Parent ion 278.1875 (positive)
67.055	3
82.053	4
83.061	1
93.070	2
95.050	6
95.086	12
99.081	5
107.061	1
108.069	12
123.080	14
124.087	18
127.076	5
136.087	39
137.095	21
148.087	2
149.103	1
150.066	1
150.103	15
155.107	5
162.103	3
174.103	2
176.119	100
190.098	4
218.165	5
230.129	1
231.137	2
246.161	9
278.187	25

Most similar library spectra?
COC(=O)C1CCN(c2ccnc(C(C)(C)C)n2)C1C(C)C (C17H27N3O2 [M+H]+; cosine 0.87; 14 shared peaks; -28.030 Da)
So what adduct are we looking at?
[M+H]+
Calc. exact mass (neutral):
277.1790
Possible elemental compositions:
C8H23N9S (+1.8 ppm), C14H28ClNO2 (-2.3 ppm), C15H23N3O2 (+4.3 ppm), C12H27N3O2S (-7.8 ppm), C8H20FN9O (+9.9 ppm); 9 CHNOPSFCl formulas within 10 ppm
So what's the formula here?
C15H23N3O2
Main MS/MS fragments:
176.119 C10H14N3+, 150.103 C8H12N3+, 137.095 C9H13O+, 136.087 C7H10N3+, 124.087 C6H10N3+
Substructure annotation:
ester, methoxy, pyrrolidine, pyrimidine
Predicted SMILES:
COC(=O)C1CCN(c2cc(C)nc(C)n2)C1C(C)C
Common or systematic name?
methyl (2S,3S)-1-(2,6-dimethylpyrimidin-4-yl)-2-(propan-2-yl)pyrrolidine-3-carboxylate
MS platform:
Bruker timsTOF Pro 2
Collision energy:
40 eV
Collision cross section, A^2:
168.3
